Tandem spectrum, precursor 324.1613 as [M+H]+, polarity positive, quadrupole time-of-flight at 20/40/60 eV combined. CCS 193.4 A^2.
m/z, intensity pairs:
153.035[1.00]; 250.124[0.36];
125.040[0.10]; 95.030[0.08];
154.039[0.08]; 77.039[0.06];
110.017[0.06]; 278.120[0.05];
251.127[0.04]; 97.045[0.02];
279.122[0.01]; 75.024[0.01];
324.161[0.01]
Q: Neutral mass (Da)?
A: 323.1533
Q: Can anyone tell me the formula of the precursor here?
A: C17H23FNO4+
Q: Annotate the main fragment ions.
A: 250.124 C14H17FNO2+; 153.035 C8H6FO2+; 125.040 C7H6FO+
Q: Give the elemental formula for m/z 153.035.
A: C8H6FO2+
Q: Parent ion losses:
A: C3H6O2 (C3H6O2 (methyl acetate or propionic acid)) to 250.124
Q: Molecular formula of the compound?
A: C17H22FNO4
Q: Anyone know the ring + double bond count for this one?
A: 7
Q: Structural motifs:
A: ester, amide, methoxy, benzene ring, aryl fluoride
Q: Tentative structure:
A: CCOC(=O)C1(NC(=O)c2ccc(OC)c(F)c2)CCCCC1
Q: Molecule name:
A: ethyl 1-(3-fluoro-4-methoxybenzamido)cyclohexane-1-carboxylate
